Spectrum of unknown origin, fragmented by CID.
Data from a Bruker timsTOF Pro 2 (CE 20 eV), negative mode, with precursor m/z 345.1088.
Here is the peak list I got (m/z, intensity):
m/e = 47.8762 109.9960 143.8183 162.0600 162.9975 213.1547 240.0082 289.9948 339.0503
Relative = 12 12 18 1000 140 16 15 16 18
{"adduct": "[M-H]-", "neutral_mass": "346.1163", "precursor_ion": "C15H19F2N2O3S-", "fragments": "162.0600 C6H12NO2S-", "formula": "C15H20F2N2O3S", "rdbe": "6", "groups": "sulfone, urea, benzene ring", "smiles": "c1cc(CNC(=O)N2CCS(=O)(=O)CC(C)C2)ccc1C(F)F"}
